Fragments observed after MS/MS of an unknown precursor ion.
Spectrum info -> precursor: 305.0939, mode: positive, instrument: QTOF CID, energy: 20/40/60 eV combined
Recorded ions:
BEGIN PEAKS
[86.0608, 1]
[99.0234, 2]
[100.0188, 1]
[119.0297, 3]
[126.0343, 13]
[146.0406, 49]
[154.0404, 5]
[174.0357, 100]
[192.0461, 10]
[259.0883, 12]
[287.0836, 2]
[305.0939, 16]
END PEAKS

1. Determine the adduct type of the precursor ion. [M+H]+
2. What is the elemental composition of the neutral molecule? C15H13FN2O4
3. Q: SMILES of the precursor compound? O=C(O)C1COCCN1C(=O)c1cc(F)cc2cccnc12
4. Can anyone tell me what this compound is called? 4-(6-fluoroquinoline-8-carbonyl)morpholine-3-carboxylic acid
